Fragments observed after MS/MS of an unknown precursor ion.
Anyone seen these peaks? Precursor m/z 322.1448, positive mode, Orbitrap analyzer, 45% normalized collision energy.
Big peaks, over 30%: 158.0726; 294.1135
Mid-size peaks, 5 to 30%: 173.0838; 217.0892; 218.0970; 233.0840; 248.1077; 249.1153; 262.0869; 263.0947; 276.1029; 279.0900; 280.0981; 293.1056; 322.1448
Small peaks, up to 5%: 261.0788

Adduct [M+H]+ -> M = 322.1448 - 1.0073 = 321.1375 Da
Got 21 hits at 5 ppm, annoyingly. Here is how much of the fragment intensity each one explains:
C12H21ClFN5O2 +2.3 ppm, 80%
C11H21FN5O3P +2.9 ppm, 91%
C20H19NO3 +3.2 ppm, 100%
C10H17F2N7O3 +4.5 ppm, 100%
Candidate C20H19NO3 preferred (+3.2 ppm, RDBE 12); candidates such as C10H17F2N7O3 achieve the same coverage only with more heteroatom kinds.
Annotated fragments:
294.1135 C18H16NO3+, loss of ethylene (C2H4)
293.1056 C18H15NO3+, loss of C2H5
276.1029 C18H14NO2+, loss of ethanol (C2H6O)
249.1153 C17H15NO+, loss of C3H5O2
248.1077 C17H14NO+, loss of C3H6O2
233.0840 C16H11NO+, loss of C4H9O2
218.0970 C16H12N+, loss of C4H8O3
217.0892 C16H11N+, loss of C4H9O3
158.0726 C11H10O+, loss of C9H10NO2
Possible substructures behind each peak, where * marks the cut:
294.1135 *OC(=O)c1cccc(Nc2cc(OC)cc3ccccc23)c1
293.1056 *OC(=O)c1cccc(Nc2cc(OC)cc3ccccc23)c1
276.1029 *C(=O)c1cccc(Nc2cc(OC)cc3ccccc23)c1
249.1153 *c1cccc(Nc2cc(OC)cc3ccccc23)c1
The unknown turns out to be CDC25B-IN-1; its formula is C20H19NO3 and its SMILES is CCOC(=O)c1cccc(Nc2cc(OC)cc3ccccc23)c1.
